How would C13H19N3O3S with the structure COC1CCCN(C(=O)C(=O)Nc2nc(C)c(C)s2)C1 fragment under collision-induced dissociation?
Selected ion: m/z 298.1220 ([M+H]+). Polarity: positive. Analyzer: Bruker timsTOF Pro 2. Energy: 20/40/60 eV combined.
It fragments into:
84.0815:5 85.0113:3 87.0270:6 116.1075:17 127.0330:2 128.0173:5 155.0281:100 298.1224:11
CCS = 170.7
